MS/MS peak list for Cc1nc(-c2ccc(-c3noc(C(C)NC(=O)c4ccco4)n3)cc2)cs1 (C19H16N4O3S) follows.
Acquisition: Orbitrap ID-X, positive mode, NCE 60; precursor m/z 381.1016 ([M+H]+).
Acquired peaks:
95.0128	58	C5H3O2+
116.0496	8
134.0186	4
148.0217	3
160.0217	29	C9H6NS+
201.0484	100
216.0593	10	C11H10N3S+
217.0434	7
